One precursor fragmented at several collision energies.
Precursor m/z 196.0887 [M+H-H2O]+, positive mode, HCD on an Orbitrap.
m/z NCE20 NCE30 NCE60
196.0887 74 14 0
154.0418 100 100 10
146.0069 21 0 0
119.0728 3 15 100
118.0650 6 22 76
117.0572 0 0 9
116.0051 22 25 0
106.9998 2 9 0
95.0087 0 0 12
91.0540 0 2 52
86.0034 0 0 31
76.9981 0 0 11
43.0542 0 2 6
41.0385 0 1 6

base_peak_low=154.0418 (C8H9ClN+); base_peak_high=119.0728 (C8H9N+)
Q: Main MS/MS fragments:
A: 154.0418 C8H9ClN+; 119.0728 C8H9N+; 118.0650 C8H8N+; 91.0540 C7H7+
Q: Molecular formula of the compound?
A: C11H16ClNO
Q: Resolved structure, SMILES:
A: CC(C)NCC(O)c1ccccc1Cl
Q: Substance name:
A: Clorprenaline
